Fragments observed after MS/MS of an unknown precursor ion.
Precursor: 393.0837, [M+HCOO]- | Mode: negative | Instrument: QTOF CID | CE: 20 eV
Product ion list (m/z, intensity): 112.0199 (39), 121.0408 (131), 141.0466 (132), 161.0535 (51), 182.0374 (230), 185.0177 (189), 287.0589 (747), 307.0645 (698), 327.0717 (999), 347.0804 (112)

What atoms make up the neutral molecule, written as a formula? C15H16ClF3N2O2
What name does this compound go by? (3S,4S)-1-[2-(2-chloro-3-methylphenyl)acetyl]-4-(trifluoromethyl)pyrrolidine-3-carboxamide
Propose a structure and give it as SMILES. Cc1cccc(CC(=O)N2CC(C(N)=O)C(C(F)(F)F)C2)c1Cl
